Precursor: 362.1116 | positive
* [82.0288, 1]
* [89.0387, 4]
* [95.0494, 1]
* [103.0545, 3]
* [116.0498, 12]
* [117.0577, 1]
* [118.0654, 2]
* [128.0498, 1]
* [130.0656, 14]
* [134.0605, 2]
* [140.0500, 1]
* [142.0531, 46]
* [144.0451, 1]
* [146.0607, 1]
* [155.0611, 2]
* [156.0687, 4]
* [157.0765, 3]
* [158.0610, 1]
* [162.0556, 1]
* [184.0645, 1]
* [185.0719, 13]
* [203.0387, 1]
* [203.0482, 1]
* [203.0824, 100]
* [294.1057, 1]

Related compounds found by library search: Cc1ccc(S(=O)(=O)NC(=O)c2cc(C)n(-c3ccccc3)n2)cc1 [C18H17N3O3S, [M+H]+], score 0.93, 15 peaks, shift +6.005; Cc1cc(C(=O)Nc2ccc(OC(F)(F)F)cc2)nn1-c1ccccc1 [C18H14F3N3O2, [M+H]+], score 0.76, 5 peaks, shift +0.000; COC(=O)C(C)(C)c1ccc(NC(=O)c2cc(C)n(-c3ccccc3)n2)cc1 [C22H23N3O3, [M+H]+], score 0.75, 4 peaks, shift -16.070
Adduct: [M+H]+
Neutral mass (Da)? 361.1038
What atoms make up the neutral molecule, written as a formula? C18H14F3N3O2
Annotate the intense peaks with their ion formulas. 157.0765 C10H9N2+; 156.0687 C10H8N2+; 142.0531 C9H6N2+
What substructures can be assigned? amide, benzene ring, pyrazole, aryl fluoride
SMILES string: n1(-c2ccccc2)nc(C(=O)Nc2ccc(OC(F)F)c(F)c2)cc1C
Which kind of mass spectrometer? Orbitrap ID-X
CE: NCE 60
